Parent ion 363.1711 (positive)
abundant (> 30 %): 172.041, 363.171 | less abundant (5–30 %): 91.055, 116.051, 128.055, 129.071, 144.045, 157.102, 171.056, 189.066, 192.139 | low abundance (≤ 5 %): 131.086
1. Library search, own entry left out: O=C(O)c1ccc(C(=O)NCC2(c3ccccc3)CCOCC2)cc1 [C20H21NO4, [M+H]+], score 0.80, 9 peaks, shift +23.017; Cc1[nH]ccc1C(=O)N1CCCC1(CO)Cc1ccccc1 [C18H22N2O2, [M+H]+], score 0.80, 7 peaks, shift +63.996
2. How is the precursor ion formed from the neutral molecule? [M+H]+
3. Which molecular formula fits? C22H22N2O3
4. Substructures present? amide, benzene ring, pyridine
5. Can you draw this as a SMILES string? O=C(NCC1(c2ccccc2)CCOCC1)c1c[nH]c2ccccc2c1=O
6. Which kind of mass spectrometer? Bruker timsTOF Pro 2
7. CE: stepped 20/40/60 eV
8. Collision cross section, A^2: 189.8
